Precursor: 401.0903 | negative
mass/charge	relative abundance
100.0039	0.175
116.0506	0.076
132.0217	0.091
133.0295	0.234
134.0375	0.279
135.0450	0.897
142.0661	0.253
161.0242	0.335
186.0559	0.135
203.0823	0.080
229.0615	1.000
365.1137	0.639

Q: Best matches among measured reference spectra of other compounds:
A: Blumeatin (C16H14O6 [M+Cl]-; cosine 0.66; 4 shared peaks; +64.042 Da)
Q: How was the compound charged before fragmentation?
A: [M+Cl]-
Q: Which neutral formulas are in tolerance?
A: C14H19N6O4P (+1.0 ppm), C15H18F4N2O4 (+1.7 ppm), C15H27ClN2O2S2 (+1.8 ppm), C20H18N2O5 (-1.8 ppm), C21H22N2S2 (-4.2 ppm); 56 CHNOPSFCl formulas within 5 ppm
Q: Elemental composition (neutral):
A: C20H18N2O5
Q: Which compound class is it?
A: Carboxylic acids and derivatives
Q: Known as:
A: N-Caffeoyltryptophan
Q: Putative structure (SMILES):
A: O=C(C=Cc1ccc(O)c(O)c1)NC(Cc1c[nH]c2ccccc12)C(=O)O
Q: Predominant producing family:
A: Rubiaceae
Q: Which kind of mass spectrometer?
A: Orbitrap ID-X, MSn scans merged into one pseudo-MS2
Q: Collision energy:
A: NCE 15/20/40/60 merged
